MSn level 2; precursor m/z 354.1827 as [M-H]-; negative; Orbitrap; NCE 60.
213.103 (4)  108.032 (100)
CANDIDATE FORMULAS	C12H27ClFN7O2 (+0.3 ppm), C20H25N3O3 (+1.1 ppm), C17H26FN3O4 (-2.1 ppm), C17H29ClF3NO (+2.8 ppm), C14H26N7O2P (+4.0 ppm); 21 CHNOPSFCl formulas within 5 ppm
FORMULA	C20H25N3O3
PRECURSOR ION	C20H24N3O3-
FRAGMENTS	213.103 C13H13N2O-; 108.032 C5H4N2O-
SMILES	Cc1cccc(Oc2ccc(NC(=O)NC3(C)CCOCC3)cn2)c1C
